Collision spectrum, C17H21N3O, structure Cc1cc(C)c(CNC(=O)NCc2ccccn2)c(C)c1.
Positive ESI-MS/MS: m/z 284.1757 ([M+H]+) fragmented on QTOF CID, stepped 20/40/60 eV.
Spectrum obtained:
dominant (over 30%): 133.102 [C10H13+],92.050 [C6H6N+],109.077 [C6H9N2+]. intermediate (5 to 30%): 135.056 [C7H7N2O+],105.070 [C8H9+],91.055 [C7H7+],117.070 [C9H9+]. minor (up to 5%): 118.078 [C9H10+],115.055 [C9H7+],77.039 [C6H5+],131.086 [C10H11+],103.055 [C8H7+],79.055.
Collision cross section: 171.5
